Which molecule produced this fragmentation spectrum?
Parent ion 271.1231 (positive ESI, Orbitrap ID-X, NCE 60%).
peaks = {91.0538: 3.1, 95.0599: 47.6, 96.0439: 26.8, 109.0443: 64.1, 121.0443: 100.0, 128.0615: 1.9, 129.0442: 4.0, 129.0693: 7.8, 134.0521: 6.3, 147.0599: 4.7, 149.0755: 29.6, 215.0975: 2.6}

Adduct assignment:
[M+H]+
Formula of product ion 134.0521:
C9H7F+
Loss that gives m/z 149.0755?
C6H6N2O
Key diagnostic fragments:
109.0443 = fluorobenzyl
Suggest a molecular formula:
C16H15FN2O
Groups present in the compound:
amide, benzene ring, pyridine, aryl fluoride
Report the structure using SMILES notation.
O=C(Nc1ccncc1)C1(c2ccc(F)cc2)CCC1
